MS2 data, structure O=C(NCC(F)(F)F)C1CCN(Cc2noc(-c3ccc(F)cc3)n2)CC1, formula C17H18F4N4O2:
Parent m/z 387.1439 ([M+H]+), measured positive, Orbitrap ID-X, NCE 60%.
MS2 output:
{[55.054,4%] [C4H7+] / [69.070,11%] [C5H9+] / [82.065,4%] [C5H8N+] / [84.080,4%] [C5H10N+] / [94.065,5%] [C6H8N+] / [96.081,32%] [C6H10N+] / [112.075,8%] [C6H10NO+] / [123.024,7%] / [124.075,4%] [C7H10NO+] / [126.016,4%] [C3H3F3NO+] / [126.052,4%] [C4H7F3N+] / [160.057,3%] [C7H8F2NO+] / [180.063,70%] [C7H9F3NO+] / [194.078,23%] [C8H11F3NO+] / [223.105,100%] [C9H14F3N2O+]}
